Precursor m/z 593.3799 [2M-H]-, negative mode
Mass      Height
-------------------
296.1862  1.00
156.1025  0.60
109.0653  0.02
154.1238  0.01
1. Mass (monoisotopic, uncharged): 297.1940
2. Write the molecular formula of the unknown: C16H27NO4
3. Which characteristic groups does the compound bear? carboxylic acid, amide, piperidine
4. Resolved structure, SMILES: O=C(O)CCC1CCCN(C(=O)CCC2CCCCO2)C1
5. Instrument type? Bruker timsTOF Pro 2
6. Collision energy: 60 eV
7. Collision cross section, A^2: 243.0
